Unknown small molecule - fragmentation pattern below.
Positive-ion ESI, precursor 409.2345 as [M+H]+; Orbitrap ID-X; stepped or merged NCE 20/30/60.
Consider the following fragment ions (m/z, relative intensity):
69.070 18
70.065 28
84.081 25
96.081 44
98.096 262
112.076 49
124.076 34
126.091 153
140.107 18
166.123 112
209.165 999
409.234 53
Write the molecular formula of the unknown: C22H28N6O2
SMILES: Cn1c(=O)c2ccccc2n2c(CN3CCC(C(=O)N4CCCCC4)CC3)nnc12
